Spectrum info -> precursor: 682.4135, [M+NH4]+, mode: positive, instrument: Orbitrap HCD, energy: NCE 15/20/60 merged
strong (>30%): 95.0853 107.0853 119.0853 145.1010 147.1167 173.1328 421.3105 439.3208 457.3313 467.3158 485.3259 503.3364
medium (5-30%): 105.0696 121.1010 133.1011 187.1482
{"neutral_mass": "664.3823", "precursor_ion": "C36H60NO11+", "fragments": "503.3364 C30H47O6+, 467.3158 C30H43O4+, 421.3105 C29H41O2+", "formula": "C36H56O11", "rdbe": "9", "class": "Prenol lipids / Terpene glycosides", "np_class": "Terpenoids; Triterpenoids; Ursane and Taraxastane triterpenoids", "groups": "carboxylic acid; ester; alcohol; glycoside", "smiles": "OC1CCC2(C)C(CCC3(C)C2CC=C2C4C(C(=O)OC5OC(CO)C(O)C(O)C5O)(CCC(C)C4(C)O)CCC23C)C1(C)C(=O)O", "name": "Ilexsaponin A1"}
